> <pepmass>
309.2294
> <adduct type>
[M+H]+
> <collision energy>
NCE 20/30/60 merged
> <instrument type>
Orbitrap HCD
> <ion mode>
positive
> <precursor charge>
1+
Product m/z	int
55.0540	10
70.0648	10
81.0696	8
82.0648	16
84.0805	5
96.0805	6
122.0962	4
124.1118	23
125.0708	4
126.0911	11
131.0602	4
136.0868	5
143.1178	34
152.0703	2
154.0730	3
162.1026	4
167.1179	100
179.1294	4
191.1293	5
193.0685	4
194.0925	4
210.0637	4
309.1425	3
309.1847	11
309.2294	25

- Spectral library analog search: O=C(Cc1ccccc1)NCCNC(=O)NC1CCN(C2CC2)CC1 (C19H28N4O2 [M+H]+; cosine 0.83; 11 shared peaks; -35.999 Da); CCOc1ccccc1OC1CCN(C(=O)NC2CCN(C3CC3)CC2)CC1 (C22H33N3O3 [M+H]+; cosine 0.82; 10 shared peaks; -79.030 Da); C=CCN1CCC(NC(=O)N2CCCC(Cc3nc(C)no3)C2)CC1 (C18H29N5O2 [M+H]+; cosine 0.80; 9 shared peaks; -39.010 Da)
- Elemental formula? C16H28N4O2
- Proposed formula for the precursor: C16H29N4O2+
- Annotate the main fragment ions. 167.1179 C9H15N2O+; 143.1178 C7H15N2O+; 124.1118 C8H14N+
- Characteristic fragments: 84.0805 = tetrahydropyridinium (piperidine type)
- Compound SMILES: NC(=O)CC1CCN(C(=O)NC2CCN(C3CC3)CC2)CC1
